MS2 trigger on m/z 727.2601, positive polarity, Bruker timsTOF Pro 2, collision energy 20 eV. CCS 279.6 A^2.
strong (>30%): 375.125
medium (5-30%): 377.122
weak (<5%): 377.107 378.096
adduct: [2M+Na]+
neutral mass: 352.1358
formula: C19H20N4OS
fragments: 375.125 C19H20N4NaOS+
